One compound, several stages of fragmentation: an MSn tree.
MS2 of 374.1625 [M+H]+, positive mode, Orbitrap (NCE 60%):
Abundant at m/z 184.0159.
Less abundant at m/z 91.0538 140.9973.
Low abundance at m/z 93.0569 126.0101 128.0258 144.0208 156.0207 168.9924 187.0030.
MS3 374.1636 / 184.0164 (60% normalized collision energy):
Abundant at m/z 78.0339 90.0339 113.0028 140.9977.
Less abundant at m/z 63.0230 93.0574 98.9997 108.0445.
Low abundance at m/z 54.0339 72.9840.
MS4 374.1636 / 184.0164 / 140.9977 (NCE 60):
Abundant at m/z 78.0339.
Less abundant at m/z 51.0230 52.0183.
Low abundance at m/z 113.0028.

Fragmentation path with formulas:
C20H25ClN3O2+, minus C12H18N2 gives C8H7ClNO2+, minus C2H3O gives C6H4ClNO+
1. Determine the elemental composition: C20H24ClN3O2
2. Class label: Piperidines / Benzylpiperidines
3. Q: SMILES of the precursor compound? COc1cc(N)c(Cl)cc1C(=O)NC1CCN(Cc2ccccc2)CC1
4. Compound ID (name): Clebopride
